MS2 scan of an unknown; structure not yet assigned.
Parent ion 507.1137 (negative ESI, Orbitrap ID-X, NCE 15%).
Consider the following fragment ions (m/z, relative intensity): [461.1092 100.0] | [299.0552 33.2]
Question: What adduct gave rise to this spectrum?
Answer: [M+HCOO]-
Question: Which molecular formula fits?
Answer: C22H22O11
Question: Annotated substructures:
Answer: phenol; alcohol; methoxy; glycoside; benzene ring
Question: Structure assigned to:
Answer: Tectoridin
Question: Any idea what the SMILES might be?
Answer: c1(-c2coc3cc(OC4OC(CO)C(O)C(O)C4O)c(OC)c(O)c3c2=O)ccc(O)cc1
